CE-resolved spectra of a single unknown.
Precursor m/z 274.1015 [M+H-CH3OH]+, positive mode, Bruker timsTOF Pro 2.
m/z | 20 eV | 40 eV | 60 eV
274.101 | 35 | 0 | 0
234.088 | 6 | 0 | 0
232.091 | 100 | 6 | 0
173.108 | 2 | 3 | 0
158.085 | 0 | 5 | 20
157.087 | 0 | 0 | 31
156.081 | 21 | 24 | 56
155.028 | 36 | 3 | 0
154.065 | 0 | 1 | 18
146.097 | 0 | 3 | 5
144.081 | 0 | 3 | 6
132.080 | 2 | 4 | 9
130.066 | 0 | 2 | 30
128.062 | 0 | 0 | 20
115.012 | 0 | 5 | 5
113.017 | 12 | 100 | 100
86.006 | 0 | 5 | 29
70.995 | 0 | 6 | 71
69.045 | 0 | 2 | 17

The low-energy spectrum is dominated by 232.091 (C12H14N3S+), the high-energy spectrum by 113.017 (C4H5N2S+).
{"fragments": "232.091 C12H14N3S+; 155.028 C6H7N2OS+; 130.066 C9H8N+; 113.017 C4H5N2S+; 86.006 C3H4NS+", "formula": "C15H19N3O2S", "smiles": "COC(C)c1cccc(NCc2csc(NC(C)=O)n2)c1"}
